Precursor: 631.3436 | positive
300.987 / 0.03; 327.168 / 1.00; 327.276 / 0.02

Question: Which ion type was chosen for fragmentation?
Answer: [2M+Na]+
Question: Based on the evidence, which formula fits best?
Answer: C17H24N2O3
Question: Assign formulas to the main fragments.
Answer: 327.168 C17H24N2NaO3+
Question: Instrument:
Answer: Bruker timsTOF Pro 2
Question: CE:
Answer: 20 eV
Question: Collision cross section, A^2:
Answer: 246.9
